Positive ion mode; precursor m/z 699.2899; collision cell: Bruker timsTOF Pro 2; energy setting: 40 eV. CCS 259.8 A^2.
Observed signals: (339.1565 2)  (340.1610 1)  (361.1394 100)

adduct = [2M+Na]+
formula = C17H18N6O2
precursor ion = C34H36N12NaO4+
fragments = 361.1394 C17H18N6NaO2+
